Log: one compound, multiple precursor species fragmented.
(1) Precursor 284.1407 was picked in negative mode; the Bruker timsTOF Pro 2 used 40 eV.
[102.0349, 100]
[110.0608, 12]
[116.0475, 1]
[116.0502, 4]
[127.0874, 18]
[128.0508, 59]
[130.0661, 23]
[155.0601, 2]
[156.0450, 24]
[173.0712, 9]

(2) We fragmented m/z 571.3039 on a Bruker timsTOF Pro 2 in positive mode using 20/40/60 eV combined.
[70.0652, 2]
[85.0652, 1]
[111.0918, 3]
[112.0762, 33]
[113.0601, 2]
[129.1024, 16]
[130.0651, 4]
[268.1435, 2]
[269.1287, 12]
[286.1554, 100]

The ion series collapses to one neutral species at 285.1480 from 284.1407 as [M-H]-, 285.1483 from 571.3039 as [2M+H]+.
State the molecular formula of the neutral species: C16H19N3O2. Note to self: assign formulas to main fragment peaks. from the [2M+H]+ precursor, 286.1554 C16H20N3O2+; 269.1287 C16H17N2O2+; 130.0651 C9H8N+; 129.1024 C6H13N2O+; 112.0762 C6H10NO+. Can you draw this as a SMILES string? N1C(=O)CCC(NC(=O)CCc2ccc(C#N)cc2)C1C.
